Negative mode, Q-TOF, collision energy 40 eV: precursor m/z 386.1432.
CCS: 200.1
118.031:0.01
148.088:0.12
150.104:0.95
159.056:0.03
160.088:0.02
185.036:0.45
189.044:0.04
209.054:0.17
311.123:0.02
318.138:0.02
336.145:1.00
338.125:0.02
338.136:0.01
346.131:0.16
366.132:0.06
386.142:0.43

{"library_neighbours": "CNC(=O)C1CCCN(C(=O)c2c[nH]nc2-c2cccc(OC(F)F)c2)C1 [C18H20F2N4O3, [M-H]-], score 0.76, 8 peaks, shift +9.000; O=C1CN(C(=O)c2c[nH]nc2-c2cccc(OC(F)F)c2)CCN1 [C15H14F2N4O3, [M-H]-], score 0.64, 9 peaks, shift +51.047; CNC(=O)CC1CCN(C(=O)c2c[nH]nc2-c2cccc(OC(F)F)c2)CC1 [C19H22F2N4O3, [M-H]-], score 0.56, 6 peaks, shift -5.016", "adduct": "[M-H]-", "neutral_mass": "387.1507", "candidate_formulas": "C19H19F2N5O2 (-0.5 ppm), C21H23ClFN3O (-2.3 ppm), C16H25F4NO3S (+3.5 ppm), C19H28ClFNO2P (-6.6 ppm), C18H29NO4S2 (-8.6 ppm); 95 CHNOPSFCl formulas within 10 ppm", "formula": "C19H19F2N5O2", "fragments": "346.131 C19H16N5O2-; 336.145 C18H18N5O2-; 209.054 C10H7F2N2O-; 185.036 C10H5N2O2-; 150.104 C8H12N3-", "name": "1-{3-[3-(difluoromethoxy)phenyl]-1H-pyrazole-4-carbonyl}-4-(1H-pyrazol-5-yl)piperidine", "smiles": "O=C(c1c[nH]nc1-c1cccc(OC(F)F)c1)N1CCC(c2ccn[nH]2)CC1"}
